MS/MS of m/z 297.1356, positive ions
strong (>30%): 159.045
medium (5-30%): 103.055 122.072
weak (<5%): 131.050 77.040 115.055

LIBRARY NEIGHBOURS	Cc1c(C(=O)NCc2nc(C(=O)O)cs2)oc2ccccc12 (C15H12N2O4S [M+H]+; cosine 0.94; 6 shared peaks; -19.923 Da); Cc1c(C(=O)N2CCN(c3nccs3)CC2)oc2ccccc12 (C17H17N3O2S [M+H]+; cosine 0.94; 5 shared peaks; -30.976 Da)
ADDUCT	[M+H]+
FORMULA	C16H16N4O2
DIAGNOSTIC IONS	77.040 = phenyl
SMILES	Cc1c(C(=O)NCc2nncn2C2CC2)oc2ccccc12
INSTRUMENT	Bruker timsTOF Pro 2
COLLISION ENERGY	40 eV
CCS	173.9
